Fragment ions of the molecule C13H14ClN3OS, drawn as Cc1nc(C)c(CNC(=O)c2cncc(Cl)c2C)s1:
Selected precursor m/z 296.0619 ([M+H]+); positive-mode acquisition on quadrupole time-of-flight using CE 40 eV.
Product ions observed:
ProductMz = 85.0113; 91.0423; 99.0001; 114.0377; 126.0112; 126.0379; 154.0061; 171.0329
Intensity = 16; 3; 4; 20; 57; 70; 100; 11
assignment = -; C6H5N+; -; C5H8NS+; C6H5ClN+; C6H8NS+; C7H5ClNO+; C7H8ClN2O+
CCS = 172.3
